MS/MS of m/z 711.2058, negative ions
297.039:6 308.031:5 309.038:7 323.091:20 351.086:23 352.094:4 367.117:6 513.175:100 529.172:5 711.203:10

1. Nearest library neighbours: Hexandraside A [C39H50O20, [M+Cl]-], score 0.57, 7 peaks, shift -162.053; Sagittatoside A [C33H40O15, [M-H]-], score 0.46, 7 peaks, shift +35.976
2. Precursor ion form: [M+Cl]-
3. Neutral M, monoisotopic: 676.2367
4. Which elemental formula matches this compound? C33H40O15
5. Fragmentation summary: 529.172 C27H29O11-
6. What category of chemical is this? Phenylpropanoids and polyketides > Flavonoids > Flavonoid glycosides
7. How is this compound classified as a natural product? Shikimates and Phenylpropanoids / Flavonoids
8. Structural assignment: OC1C(C)OC(Oc2c(-c3ccc(OC)cc3)oc3c(CC=C(C)C)c(OC4OC(CO)C(O)C(O)C4O)cc(O)c3c2=O)C(O)C1O
9. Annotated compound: Icariin
10. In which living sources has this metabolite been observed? Epimedium sempervirens, Epimedium grandiflorum, Epimedium wushanense, Epimedium brevicornu and 11 more
11. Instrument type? Orbitrap ID-X
12. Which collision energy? NCE 15/20/60 merged
